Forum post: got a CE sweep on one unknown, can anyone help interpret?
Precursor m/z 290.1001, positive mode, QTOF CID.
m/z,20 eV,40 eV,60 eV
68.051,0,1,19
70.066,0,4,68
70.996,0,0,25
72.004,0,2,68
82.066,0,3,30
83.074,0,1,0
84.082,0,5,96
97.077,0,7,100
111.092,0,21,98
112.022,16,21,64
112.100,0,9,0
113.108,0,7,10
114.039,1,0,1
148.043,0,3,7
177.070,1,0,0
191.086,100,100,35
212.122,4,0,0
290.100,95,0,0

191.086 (C7H15N2O2S+) rules the low-energy spectrum, and 97.077 (C5H9N2+) rules the high-energy one.
Ion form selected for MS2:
[M+H]+
Major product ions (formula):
191.086 C7H15N2O2S+, 113.108 C6H13N2+, 112.022 C5H6NS+, 111.092 C6H11N2+, 97.077 C5H9N2+, 84.082 C5H10N+, 82.066 C5H8N+, 70.066 C4H8N+
Neutral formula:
C11H19N3O2S2
Resolved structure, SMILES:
c1sc(CN2CCN(S(C)(=O)=O)C(C)C2)nc1C
